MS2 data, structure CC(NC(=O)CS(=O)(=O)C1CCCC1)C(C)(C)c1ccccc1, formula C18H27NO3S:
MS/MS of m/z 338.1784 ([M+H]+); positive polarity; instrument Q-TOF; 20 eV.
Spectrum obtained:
m/z (Th): 91.0551 105.0707 105.9960 124.0070 147.1177 192.0698 338.1783
I(rel): 36 59 2 19 100 51 19
